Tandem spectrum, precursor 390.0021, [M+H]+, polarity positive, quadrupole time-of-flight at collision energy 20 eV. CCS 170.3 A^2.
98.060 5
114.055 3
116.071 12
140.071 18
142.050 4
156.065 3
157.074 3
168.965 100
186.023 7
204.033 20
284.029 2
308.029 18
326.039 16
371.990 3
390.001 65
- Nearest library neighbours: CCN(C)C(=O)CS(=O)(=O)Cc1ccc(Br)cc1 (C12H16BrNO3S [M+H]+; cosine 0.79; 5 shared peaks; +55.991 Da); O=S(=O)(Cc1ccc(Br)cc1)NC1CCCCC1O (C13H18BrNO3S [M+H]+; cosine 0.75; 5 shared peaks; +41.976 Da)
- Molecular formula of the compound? C14H16BrNO5S
- Substructures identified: carboxylic acid, amide, sulfone, benzene ring, pyrrolidine, aryl bromide
- What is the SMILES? O=C(O)C1CCN(C(=O)CS(=O)(=O)Cc2cccc(Br)c2)C1
